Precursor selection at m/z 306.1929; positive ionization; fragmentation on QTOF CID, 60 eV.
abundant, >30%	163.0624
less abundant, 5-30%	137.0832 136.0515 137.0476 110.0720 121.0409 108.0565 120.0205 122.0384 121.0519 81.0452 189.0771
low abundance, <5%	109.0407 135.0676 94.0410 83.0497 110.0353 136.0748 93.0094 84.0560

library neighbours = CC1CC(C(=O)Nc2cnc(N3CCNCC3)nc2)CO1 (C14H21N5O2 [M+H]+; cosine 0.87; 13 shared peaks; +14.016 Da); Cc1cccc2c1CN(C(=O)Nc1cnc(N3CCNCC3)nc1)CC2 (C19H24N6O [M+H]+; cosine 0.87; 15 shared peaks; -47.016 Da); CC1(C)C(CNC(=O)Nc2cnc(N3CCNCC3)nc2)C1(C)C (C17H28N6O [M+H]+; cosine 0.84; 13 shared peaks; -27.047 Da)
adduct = [M+H]+
candidate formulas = C15H23N5O2 (+1.5 ppm), C12H24FN5O3 (-2.3 ppm), C15H31NOS2 (+3.0 ppm), C14H27NO6 (+5.9 ppm); 10 CHNOPSFCl formulas within 10 ppm
formula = C15H23N5O2
fragments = 163.0624 C7H7N4O+; 137.0832 C6H9N4+; 137.0476 C5H5N4O+; 136.0515 C6H6N3O+; 121.0519 C5H5N4+; 120.0205 C5H2N3O+; 108.0565 C5H6N3+; 81.0452 C4H5N2+
groups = amide; secondary amine; piperazine; pyrimidine
smiles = CC1CC(C(=O)Nc2cnc(N3CCNCC3)nc2)C(C)O1
